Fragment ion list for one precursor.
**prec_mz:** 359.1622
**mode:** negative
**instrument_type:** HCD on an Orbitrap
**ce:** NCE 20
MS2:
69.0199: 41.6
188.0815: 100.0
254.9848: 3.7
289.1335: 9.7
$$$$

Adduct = [M-H]-
Formula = C20H20N6O
Smiles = O=C(NCCc1c[nH]c2ccccc12)C(Cn1cnnn1)c1ccccc1
